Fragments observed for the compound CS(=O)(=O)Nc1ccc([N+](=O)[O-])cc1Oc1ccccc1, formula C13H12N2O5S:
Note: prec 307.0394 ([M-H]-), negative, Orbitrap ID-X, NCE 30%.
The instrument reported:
strong (>30%): 228.0532 [C12H8N2O3-] 229.0607 [C12H9N2O3-]
medium (5-30%): 78.9854 [CH3O2S-]
weak (<5%): 63.9619 [O2S-] 198.0551 [C12H8NO2-]
